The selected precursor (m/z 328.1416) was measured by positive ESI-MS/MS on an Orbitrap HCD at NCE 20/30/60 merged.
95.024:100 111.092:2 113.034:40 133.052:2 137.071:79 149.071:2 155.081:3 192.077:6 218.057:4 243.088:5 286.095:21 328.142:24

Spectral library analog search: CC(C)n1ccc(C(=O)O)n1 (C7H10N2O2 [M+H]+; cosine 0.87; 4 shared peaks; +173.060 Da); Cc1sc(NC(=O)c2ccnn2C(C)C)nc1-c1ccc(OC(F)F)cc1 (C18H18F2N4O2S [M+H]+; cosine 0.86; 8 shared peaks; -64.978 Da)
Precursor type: [M+H]+
Formulas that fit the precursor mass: C12H25NO7S (-2.6 ppm), C16H17N5O3 (+3.6 ppm), C8H18F5N5O3 (+4.1 ppm); 20 CHNOPSFCl formulas within 5 ppm
Provide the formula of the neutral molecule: C16H17N5O3
Any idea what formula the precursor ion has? C16H18N5O3+
Interpreted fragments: 192.077 C9H10N3O2+, 137.071 C7H9N2O+, 95.024 C4H3N2O+
Structure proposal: COc1cccc(-c2nnc(NC(=O)c3ccnn3C(C)C)o2)c1
